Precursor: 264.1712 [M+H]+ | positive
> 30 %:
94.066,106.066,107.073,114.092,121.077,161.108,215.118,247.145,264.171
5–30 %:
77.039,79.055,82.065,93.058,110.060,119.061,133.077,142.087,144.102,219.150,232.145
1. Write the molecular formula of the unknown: C14H21N3O2
2. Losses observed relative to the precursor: H3N (ammonia) to 247.145
3. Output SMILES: COCC1(C(N)=O)CCCN1Cc1ccncc1C
4. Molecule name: 2-(methoxymethyl)-1-[(3-methylpyridin-4-yl)methyl]pyrrolidine-2-carboxamide
5. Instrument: Bruker timsTOF Pro 2
6. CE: stepped 20/40/60 eV
7. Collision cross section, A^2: 162.3
